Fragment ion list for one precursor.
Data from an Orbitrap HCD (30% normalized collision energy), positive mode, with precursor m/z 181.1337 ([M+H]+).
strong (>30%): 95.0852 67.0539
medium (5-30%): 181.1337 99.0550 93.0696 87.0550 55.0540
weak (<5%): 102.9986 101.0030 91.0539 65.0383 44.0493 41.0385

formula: C10H16N2O
smiles: C1COC(NC(C2CC2)C2CC2)=N1
name: Rilmenidine
